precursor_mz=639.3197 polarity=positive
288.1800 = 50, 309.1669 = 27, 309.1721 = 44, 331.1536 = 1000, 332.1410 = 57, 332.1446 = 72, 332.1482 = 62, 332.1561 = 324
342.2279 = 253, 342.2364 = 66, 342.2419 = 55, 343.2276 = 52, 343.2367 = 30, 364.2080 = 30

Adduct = [2M+Na]+
Formula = C18H20N4O
Instrument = Bruker timsTOF Pro 2
Collision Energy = 20 eV
Ccs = 243.6
